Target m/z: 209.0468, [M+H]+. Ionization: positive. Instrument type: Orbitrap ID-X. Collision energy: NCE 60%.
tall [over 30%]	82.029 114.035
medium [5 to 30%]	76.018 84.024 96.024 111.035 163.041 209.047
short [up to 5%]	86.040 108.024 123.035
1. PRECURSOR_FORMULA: C8H6FN4O2+
2. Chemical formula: C8H5FN4O2
3. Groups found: carboxylic acid, pyridine, aryl fluoride
4. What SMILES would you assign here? O=C(O)c1ncn(-c2ncccc2F)n1
